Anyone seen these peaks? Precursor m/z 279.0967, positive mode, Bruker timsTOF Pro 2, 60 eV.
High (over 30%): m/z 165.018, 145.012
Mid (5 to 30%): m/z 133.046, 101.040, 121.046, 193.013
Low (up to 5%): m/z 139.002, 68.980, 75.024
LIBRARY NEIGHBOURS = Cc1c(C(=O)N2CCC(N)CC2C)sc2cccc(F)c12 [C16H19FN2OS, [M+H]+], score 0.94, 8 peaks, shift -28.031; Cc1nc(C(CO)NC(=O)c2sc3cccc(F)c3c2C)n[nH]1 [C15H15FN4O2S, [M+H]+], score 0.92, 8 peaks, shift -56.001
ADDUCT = [M+H]+
CANDIDATE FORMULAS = C16H19ClS (-0.6 ppm), C14H15FN2OS (+1.8 ppm), C11H13F3N2O3 (+5.7 ppm); 34 CHNOPSFCl formulas within 10 ppm
FORMULA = C14H15FN2OS
RDBE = 8
SMILES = C1(N)CCN(C(=O)c2sc3cccc(F)c3c2C)C1
